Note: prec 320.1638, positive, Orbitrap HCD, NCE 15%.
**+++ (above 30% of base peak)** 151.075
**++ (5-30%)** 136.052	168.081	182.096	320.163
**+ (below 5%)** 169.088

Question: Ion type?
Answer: [M+H]+
Question: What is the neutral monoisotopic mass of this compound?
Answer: 319.1572
Question: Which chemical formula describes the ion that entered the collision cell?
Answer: C21H22NO2+
Question: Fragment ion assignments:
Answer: 182.096 C13H12N+; 168.081 C12H10N+; 151.075 C9H11O2+; 136.052 C8H8O2+
Question: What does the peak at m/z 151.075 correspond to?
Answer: C9H11O2+
Question: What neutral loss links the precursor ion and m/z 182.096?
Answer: C8H10O2
Question: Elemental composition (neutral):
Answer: C21H21NO2
Question: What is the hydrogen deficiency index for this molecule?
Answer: 12
Question: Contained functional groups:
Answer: methoxy; aniline nitrogen; benzene ring
Question: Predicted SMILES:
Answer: COc1cccc(CNc2ccc3c4c(cccc24)CC3)c1OC
Question: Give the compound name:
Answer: N-(2,3-dimethoxybenzyl)-1,2-dihydroacenaphthylen-5-amine
